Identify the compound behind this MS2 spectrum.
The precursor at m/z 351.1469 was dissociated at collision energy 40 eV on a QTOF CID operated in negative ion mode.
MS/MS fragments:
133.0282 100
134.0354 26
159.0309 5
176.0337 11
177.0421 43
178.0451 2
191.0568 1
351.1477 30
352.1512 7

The [M-H]- assignment implies a neutral mass of 351.1469 + 1.0073 = 352.1542 Da.
Formula: C19H20N4O3, +1.8 ppm, RDBE 12 (one of 59 candidates at 10 ppm).
Product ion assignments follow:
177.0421 C7H5N4O2-, loss of C12H14O
159.0309 C7H3N4O-, loss of C12H16O2
Conclusion: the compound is COc1ccc(C2(NC(=O)c3cnc4[nH]c(=O)[nH]c4c3)CCCC2)cc1, formula C19H20N4O3.
